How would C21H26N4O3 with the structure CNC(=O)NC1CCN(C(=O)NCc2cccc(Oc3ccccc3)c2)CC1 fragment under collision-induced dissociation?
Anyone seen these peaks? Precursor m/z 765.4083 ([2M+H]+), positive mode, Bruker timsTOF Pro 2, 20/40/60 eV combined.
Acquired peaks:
> 30 %: 127.087 [C6H11N2O+]	352.166 [C20H22N3O3+]	383.208 [C21H27N4O3+]. 5–30 %: 183.081 [C13H11O+]	326.186 [C19H24N3O2+]. ≤ 5 %: 84.081 [C5H10N+]	158.130 [C7H16N3O+].
CCS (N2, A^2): 264.5
